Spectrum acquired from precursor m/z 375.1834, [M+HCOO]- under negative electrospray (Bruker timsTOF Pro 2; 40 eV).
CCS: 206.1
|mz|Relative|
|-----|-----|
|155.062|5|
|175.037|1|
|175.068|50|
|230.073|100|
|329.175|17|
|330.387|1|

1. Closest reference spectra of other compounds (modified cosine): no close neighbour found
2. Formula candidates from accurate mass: C18H23FN4O (-1.2 ppm), C20H27ClN2 (-3.3 ppm), C12H28ClFN4O3 (+5.5 ppm), C8H27ClN10S (+6.8 ppm), C13H29F2N2O3P (-9.7 ppm); 31 CHNOPSFCl formulas within 10 ppm
3. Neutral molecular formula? C18H23FN4O
4. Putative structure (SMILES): Cc1nccn1-c1ccc(CNC(=O)N2CCCC(C)C2)cc1F
